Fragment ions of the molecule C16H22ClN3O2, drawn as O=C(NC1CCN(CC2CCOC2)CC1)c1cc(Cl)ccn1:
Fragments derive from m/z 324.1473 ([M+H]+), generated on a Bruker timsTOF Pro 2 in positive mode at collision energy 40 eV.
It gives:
| M/Z | RelativeIntensity | ion |
| :--- | :--- | :--- |
| 70.0655 | 8 | C4H8N+ |
| 83.0492 | 3 | C5H7O+ |
| 96.0809 | 3 | C6H10N+ |
| 98.0967 | 100 | C6H12N+ |
| 139.0055 | 3 | C6H4ClN2+ |
| 139.9902 | 4 | C6H3ClNO+ |
| 168.1389 | 3 | C10H18NO+ |
| 195.0320 | 3 | C9H8ClN2O+ |
| 209.0474 | 5 | C10H10ClN2O+ |
| 223.0640 | 2 | C11H12ClN2O+ |
| 324.1479 | 2 | C16H23ClN3O2+ |
CCS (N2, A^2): 177.5
